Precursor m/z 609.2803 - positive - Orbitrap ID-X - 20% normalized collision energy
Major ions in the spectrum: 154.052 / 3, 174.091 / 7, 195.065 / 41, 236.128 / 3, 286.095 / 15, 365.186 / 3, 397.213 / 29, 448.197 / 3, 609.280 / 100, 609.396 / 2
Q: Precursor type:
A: [M+H]+
Q: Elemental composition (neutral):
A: C33H40N2O9
Q: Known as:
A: reserpine
Q: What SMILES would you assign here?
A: COC(=O)C1C2CC3c4[nH]c5cc(OC)ccc5c4CCN3CC2CC(OC(=O)c2cc(OC)c(OC)c(OC)c2)C1OC
